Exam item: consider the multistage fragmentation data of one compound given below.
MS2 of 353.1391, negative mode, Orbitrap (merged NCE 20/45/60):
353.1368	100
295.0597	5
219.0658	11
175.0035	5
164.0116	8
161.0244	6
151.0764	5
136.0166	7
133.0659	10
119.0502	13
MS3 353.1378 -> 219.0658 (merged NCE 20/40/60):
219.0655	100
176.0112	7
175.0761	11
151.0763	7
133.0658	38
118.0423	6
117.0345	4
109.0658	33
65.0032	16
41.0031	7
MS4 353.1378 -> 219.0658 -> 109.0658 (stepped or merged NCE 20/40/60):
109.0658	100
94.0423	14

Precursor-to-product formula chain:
C21H21O5- -(C9H10O)-> C12H11O4- -(C5H2O3)-> C7H9O-
- Precursor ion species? [M-H]-
- Top-ranked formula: C21H22O5
- What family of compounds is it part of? Flavans
- Canonical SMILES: COc1ccc(C2CC(=O)c3c(cc(O)c(CC=C(C)C)c3O)O2)cc1
- What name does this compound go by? 5,7-dihydroxy-2-(4-methoxyphenyl)-6-(3-methylbut-2-enyl)-2,3-dihydrochromen-4-one
